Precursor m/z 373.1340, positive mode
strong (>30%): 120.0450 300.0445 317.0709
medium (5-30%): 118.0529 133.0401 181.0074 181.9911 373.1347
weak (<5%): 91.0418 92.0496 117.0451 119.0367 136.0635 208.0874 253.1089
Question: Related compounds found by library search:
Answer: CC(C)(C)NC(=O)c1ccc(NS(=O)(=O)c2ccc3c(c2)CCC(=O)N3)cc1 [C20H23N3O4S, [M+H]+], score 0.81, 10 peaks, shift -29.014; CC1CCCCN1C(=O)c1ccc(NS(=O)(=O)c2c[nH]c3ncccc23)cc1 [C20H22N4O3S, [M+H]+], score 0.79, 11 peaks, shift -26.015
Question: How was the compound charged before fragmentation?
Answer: [M+H]+
Question: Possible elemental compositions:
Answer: C18H20N4O3S (+3.0 ppm), C20H21ClN2O3 (+7.1 ppm), C8H21F4N6O4P (-8.3 ppm), C11H25N4O6PS (+9.4 ppm); 113 CHNOPSFCl formulas within 10 ppm
Question: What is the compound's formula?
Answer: C18H20N4O3S
Question: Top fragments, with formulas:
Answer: 317.0709 C14H13N4O3S+; 300.0445 C14H10N3O3S+; 120.0450 C7H6NO+
Question: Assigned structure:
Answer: CC(C)(C)NC(=O)c1ccc(NS(=O)(=O)c2c[nH]c3ncccc23)cc1
Question: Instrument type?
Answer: Bruker timsTOF Pro 2
Question: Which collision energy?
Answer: 20/40/60 eV combined
Question: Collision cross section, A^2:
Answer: 196.7
